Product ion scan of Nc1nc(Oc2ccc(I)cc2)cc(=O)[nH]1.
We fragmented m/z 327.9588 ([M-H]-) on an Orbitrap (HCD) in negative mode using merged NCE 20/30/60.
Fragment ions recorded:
(41.0140 8) / (65.0140 21) <C3HN2-> / (65.9980 14) / (108.0198 5) <C4H2N3O-> / (126.9047 100) <I-> / (217.9467 9) / (218.9311 6) <C6H4IO-> / (241.9464 7) / (242.9417 77) / (259.9681 29) / (283.9682 19) <C9H7IN3-> / (327.9579 77) <C10H7IN3O2->
